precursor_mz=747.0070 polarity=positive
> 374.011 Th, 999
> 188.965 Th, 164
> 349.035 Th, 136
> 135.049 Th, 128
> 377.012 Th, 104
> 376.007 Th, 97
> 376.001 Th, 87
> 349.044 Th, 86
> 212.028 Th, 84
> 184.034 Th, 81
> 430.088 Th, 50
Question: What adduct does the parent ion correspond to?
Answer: [2M+H]+
Question: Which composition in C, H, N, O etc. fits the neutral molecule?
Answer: C15H13ClFNO3S2
Question: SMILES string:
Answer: CS(=O)(=O)c1ccc(C(=O)N2CCCc3cc(F)cc(Cl)c32)s1
Question: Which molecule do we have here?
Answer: 8-chloro-6-fluoro-1-(5-methanesulfonylthiophene-2-carbonyl)-1,2,3,4-tetrahydroquinoline
Question: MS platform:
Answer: Bruker timsTOF Pro 2
Question: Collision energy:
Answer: 20/40/60 eV combined
Question: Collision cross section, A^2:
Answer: 237.2
